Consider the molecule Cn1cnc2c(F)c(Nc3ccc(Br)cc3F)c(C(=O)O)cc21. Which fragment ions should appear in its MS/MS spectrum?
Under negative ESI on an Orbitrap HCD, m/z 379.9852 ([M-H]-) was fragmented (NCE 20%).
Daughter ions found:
'379.9839': 24
'335.9943': 12
'315.9878': 100
'300.9645': 6
'78.9182': 20
